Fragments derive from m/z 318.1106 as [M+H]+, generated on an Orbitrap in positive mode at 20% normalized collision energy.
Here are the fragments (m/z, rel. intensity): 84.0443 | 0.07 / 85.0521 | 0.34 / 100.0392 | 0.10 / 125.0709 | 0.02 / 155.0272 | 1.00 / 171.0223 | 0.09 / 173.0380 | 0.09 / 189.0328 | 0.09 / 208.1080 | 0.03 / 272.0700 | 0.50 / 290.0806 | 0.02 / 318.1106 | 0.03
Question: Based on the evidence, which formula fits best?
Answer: C12H19N3O5S
Question: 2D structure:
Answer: CCOC(=O)c1cn(CC)nc1S(=O)(=O)N1CCOCC1
